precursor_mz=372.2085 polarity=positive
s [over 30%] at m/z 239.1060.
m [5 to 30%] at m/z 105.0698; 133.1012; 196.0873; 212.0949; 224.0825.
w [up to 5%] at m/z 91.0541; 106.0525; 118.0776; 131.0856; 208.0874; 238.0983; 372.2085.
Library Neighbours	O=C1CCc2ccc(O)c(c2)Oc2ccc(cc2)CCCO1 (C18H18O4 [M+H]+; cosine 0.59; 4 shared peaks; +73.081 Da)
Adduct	[M+H]+
Formula	C24H25N3O
Fragments	239.1060 C14H13N3O+; 224.0825 C13H10N3O+; 196.0873 C12H10N3+; 133.1012 C10H13+; 105.0698 C8H9+
Diagnostic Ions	91.0541 = benzyl/tropylium
Class	Phenylbenzimidazoles
Smiles	COc1ccc(-n2cnc3cc(NCc4ccc(C(C)C)cc4)ccc32)cc1
Instrument	Orbitrap ID-X
Collision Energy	NCE 60%
